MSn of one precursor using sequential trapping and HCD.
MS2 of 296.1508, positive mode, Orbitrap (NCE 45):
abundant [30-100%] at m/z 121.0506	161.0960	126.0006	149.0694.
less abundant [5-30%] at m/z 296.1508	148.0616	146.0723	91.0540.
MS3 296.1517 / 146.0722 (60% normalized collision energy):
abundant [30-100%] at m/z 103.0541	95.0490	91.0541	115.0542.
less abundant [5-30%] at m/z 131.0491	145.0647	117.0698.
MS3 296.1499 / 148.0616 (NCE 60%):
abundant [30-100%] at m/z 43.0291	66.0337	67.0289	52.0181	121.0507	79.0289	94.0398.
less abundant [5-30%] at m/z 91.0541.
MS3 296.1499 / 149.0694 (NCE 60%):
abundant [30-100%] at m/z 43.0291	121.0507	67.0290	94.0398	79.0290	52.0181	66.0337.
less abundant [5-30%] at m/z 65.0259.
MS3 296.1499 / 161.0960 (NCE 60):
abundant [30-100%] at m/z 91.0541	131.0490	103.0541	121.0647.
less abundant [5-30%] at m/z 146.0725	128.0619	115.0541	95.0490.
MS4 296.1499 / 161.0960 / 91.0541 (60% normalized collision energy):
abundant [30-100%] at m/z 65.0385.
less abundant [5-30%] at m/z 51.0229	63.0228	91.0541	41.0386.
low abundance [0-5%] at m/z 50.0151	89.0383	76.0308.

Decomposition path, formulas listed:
C16H18N5O+, minus C10H12O gives C6H6N5+
C16H18N5O+, minus C10H11O gives C6H7N5+
C16H18N5O+, minus C5H5N5 gives C11H13O+, minus C4H6O gives C7H7+
Q: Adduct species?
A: [M+H]+
Q: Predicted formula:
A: C16H17N5O
Q: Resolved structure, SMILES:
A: c12ccc(N3CCCC3c3ccc(OC)cc3)nn1cnn2
